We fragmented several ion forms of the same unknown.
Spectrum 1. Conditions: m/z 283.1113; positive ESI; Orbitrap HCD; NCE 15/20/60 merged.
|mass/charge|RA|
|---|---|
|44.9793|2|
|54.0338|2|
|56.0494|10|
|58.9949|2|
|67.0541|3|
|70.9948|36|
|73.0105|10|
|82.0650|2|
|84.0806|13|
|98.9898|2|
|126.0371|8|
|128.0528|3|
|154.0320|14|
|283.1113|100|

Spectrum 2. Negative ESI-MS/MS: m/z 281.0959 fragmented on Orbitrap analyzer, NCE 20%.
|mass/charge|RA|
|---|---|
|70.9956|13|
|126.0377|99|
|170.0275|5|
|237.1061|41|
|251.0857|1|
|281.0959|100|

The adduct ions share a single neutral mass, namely 282.1040 from 283.1113 as [M+H]+, 282.1032 from 281.0959 as [M-H]-.
{"formula": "C13H18N2O3S", "fragments": "from the [M+H]+ precursor, 154.0320 C7H8NOS+, 126.0371 C6H8NS+, 84.0806 C5H10N+, 56.0494 C3H6N+", "smiles": "C(C)c1nc(C)c(C(=O)N2CCC(C)(C(=O)O)C2)s1"}
